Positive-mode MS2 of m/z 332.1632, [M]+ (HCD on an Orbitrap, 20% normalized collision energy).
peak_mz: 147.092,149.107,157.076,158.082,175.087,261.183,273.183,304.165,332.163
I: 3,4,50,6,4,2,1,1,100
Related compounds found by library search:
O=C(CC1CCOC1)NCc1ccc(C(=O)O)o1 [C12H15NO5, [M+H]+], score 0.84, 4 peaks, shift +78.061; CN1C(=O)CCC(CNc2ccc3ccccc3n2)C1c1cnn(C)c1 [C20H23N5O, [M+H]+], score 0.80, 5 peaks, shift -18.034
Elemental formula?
C20H20N4O
Elucidated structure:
O=C1CCCc2cc(NCc3ccn(-c4ccccc4)n3)ccc2N1
